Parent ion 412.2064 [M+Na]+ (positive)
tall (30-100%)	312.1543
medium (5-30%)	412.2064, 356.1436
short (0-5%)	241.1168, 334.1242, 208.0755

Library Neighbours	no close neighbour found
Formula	C18H27N7O3
Fragments	356.1436 C14H19N7NaO3+, 312.1543 C13H19N7NaO+
Neutral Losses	C4H8 (butene) to 356.1436, C5H8O2 (a Boc group, as isobutene + CO2) to 312.1543
Smiles	CC(NC(=O)OC(C)(C)C)C(=O)NCc1nnc2ccc(N3CCCC3)nn12
Instrument	Orbitrap ID-X, MSn scans merged into one pseudo-MS2
Collision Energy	stepped or merged NCE 20/30/40/60
